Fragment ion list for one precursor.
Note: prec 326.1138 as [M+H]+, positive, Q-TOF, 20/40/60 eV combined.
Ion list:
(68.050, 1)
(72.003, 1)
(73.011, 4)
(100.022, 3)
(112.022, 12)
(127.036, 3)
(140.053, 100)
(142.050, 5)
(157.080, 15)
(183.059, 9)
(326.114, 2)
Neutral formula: C15H17F2N3OS. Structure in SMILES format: O=C(NCc1cc(F)cc(F)c1)NC(CC)c1nc(C)cs1. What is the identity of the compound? 1-[(3,5-difluorophenyl)methyl]-3-[1-(4-methyl-1,3-thiazol-2-yl)propyl]urea.
